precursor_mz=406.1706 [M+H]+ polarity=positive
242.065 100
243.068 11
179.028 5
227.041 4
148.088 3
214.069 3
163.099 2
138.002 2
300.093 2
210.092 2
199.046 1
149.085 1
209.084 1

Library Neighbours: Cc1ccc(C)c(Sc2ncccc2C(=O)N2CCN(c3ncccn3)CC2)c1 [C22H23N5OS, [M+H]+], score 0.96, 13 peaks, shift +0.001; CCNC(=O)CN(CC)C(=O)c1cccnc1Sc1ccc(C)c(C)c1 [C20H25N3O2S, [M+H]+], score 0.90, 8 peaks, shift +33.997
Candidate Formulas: C22H23N5OS (+2.4 ppm), C14H33ClN3O4PS (+3.8 ppm), C14H22ClF2N9O (+7.2 ppm), C12H24F4N7O2P (-7.9 ppm); 121 CHNOPSFCl formulas within 10 ppm
Formula: C22H23N5OS
Fragments: 242.065 C14H12NOS+; 179.028 C8H7N2OS+; 148.088 C8H10N3+
Groups: amide, benzene ring, pyridine, piperazine, pyrimidine
Name: 2-(4-{2-[(3,4-dimethylphenyl)sulfanyl]pyridine-3-carbonyl}piperazin-1-yl)pyrimidine
Smiles: Cc1ccc(Sc2ncccc2C(=O)N2CCN(c3ncccn3)CC2)cc1C
Instrument: Bruker timsTOF Pro 2
Collision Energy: 40 eV
Ccs: 205.8
